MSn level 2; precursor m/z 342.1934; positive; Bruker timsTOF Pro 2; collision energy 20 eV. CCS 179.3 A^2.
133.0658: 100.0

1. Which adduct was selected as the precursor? [M+H]+
2. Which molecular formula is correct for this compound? C18H23N5O2
3. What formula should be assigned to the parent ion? C18H24N5O2+
4. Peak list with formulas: 133.0658 C9H9O+
5. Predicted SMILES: O=C(CCn1cncn1)N1CCN(Cc2ccc3c(c2)CCO3)CC1
